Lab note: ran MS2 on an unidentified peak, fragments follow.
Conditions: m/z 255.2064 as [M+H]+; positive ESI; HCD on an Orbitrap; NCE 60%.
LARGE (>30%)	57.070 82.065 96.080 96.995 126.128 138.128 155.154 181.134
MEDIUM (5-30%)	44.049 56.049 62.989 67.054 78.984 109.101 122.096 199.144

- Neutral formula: C14H26N2O2
- Connectivity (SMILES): CC(C)(C)OC(=O)N1CC(CC2CCNCC2)C1
